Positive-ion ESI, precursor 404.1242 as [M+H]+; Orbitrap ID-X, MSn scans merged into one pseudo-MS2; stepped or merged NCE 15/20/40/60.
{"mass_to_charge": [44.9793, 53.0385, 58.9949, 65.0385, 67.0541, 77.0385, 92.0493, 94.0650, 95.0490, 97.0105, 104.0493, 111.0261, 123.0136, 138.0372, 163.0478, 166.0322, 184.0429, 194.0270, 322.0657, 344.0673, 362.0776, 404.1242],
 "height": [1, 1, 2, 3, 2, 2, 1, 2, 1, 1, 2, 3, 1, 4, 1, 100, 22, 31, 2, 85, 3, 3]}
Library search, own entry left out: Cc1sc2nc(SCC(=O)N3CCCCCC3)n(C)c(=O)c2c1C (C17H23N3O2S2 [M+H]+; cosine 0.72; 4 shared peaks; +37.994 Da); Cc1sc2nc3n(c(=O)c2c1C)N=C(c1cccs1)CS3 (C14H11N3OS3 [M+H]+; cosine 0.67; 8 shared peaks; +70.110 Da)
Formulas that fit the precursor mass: C14H18F5N3O5 (+0.6 ppm), C17H20F3N3O3S (-2.0 ppm), C9H22ClF4N7O2S (-2.8 ppm), C18H24F2NO3PS (-3.3 ppm), C14H21F4N3O4S (-4.9 ppm); 84 CHNOPSFCl formulas within 5 ppm
Give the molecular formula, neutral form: C17H20F3N3O3S
Deduced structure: Cc1sc(NC(=O)Cn2nc(C(F)(F)F)cc2C)c(C(=O)OC(C)C)c1C
